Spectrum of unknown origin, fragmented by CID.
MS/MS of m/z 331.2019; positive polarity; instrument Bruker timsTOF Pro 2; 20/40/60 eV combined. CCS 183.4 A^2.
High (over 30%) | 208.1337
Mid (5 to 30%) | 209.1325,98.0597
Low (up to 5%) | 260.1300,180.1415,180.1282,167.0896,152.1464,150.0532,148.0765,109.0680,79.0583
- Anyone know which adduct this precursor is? [M+H]+
- Give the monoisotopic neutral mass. 330.1943
- Loss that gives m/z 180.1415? C8H9NO2
- What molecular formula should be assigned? C19H26N2O3
- Structure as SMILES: C1CCCN1C(=O)C1CCCCC1C(=O)Nc1cc(C)ccc1O
